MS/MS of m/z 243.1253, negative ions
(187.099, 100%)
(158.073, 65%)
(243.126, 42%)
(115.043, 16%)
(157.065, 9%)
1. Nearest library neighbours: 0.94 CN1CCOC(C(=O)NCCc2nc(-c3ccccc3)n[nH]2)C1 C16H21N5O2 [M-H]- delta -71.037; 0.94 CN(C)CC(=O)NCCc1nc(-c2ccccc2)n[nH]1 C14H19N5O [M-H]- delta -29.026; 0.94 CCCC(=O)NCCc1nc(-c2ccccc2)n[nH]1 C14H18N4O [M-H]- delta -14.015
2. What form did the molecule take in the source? [M-H]-
3. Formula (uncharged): C13H16N4O
4. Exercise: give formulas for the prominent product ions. 187.099 C10H11N4-; 158.073 C9H8N3-
5. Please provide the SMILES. c1ccccc1-c1n[nH]c(CCNC(=O)CC)n1
6. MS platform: Bruker timsTOF Pro 2
7. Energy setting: stepped 20/40/60 eV
8. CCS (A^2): 161.8
